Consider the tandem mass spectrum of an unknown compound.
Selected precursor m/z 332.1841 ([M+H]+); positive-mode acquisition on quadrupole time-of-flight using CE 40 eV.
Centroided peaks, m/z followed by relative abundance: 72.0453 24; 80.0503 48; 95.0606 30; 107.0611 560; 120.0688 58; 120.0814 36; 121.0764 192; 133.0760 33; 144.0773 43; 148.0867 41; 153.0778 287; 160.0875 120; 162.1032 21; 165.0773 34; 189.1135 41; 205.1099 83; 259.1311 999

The [M+H]+ assignment implies a neutral mass of 332.1841 - 1.0073 = 331.1768 Da.
Q: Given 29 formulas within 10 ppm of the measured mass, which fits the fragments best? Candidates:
C15H21N7O2 +3.5 ppm, 100%
C15H29N3OS2 +4.9 ppm, 89%
C14H25N3O6 +7.5 ppm, 78%
C15H21N7O2 is favoured by the fragmentation data (+3.5 ppm; RDBE 9).
Sub-formulas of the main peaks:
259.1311 C12H15N6O+, loss of C3H7NO
160.0875 C9H10N3+, loss of C6H12N4O2
153.0778 C6H9N4O+, loss of C9H13N3O
121.0764 C7H9N2+, loss of C8H13N5O2
107.0611 C6H7N2+, loss of C9H15N5O2
Product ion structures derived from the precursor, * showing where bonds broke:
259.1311 *Cn1nc2n(c1=O)CCN(Cc1ccnc(N)c1)C2
160.0875 *CCN(C*)Cc1ccnc(N)c1
107.0611 *Cc1ccnc(N)c1
The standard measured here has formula C15H21N7O2 and structure CN(C)C(=O)Cn1nc2n(c1=O)CCN(Cc1ccnc(N)c1)C2.
Isomeric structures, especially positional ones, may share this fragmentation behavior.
